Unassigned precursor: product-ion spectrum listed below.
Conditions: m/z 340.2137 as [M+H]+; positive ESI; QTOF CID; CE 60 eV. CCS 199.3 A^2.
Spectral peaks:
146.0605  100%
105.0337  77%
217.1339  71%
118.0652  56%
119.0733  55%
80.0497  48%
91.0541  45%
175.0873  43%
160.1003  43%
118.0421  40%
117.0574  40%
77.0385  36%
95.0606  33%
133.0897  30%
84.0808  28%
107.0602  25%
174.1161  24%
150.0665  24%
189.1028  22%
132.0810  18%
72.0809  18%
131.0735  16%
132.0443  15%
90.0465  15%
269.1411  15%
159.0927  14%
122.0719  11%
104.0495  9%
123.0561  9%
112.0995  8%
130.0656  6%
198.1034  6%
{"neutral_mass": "339.2059", "precursor_ion": "C19H26N5O+", "fragments": "217.1339 C13H17N2O+, 146.0605 C9H8NO+, 119.0733 C8H9N+, 118.0652 C8H8N+, 105.0337 C7H5O+", "diagnostic_ions": "105.0337 = benzoyl; 77.0385 = phenyl", "formula": "C19H25N5O", "rdbe": "10", "groups": "amide, tertiary amine, aniline nitrogen, benzene ring, piperazine, pyrazole", "smiles": "CCN1CCN(c2ccc(C(=O)N3CCc4[nH]ncc4C3)cc2)CC1"}
